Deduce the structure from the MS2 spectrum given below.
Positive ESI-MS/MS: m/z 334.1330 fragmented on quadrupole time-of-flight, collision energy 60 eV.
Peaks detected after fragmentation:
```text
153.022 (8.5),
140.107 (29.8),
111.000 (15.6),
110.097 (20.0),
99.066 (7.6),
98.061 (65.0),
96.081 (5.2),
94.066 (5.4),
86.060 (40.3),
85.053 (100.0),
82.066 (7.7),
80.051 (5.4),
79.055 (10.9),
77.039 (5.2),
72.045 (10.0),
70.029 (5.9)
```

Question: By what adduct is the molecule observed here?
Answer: [M+H]+
Question: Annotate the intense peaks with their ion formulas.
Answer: 98.061 C5H8NO+, 86.060 C4H8NO+, 85.053 C4H7NO+
Question: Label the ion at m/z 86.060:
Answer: C4H8NO+
Question: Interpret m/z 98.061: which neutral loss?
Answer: C12H13ClN2O
Question: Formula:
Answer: C17H20ClN3O2
Question: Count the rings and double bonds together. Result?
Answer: 9
Question: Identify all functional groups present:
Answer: tertiary amine; benzene ring; morpholine; aryl chloride
Question: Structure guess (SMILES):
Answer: Clc1cccc(-c2noc(CCN3CCOCC3C3CC3)n2)c1
